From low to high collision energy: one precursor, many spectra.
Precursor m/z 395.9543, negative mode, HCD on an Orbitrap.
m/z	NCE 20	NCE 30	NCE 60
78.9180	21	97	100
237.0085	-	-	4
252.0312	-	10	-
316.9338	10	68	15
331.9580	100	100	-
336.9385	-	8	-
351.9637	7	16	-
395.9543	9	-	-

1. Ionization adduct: [M-H]-
2. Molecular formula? C15H10BrClFN3O2
3. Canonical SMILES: c1(Cl)cc(Br)ccc1Nc1c(C(=O)O)cc2c(ncn2C)c1F
